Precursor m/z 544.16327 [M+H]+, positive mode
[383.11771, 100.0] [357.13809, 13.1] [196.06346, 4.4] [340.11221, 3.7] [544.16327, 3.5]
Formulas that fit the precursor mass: C16H25F3N9O7P (-1.2 ppm), C26H24F3N5O3S (+1.5 ppm), C32H25F3NO2P (-2.8 ppm), C28H22F5N3O3 (-3.9 ppm), C23H28F2N3O8P (-4.1 ppm); 259 CHNOPSFCl formulas within 5 ppm. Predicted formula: C26H24F3N5O3S. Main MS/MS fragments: 383.11771 C19H19N4O3S+; 357.13809 C18H21N4O2S+. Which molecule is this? PTUPB. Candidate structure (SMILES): NS(=O)(=O)c1ccc(-n2nc(CCCNC(=O)Nc3ccc(C(F)(F)F)cc3)cc2-c2ccccc2)cc1. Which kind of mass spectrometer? Orbitrap ID-X. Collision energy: NCE 20%.
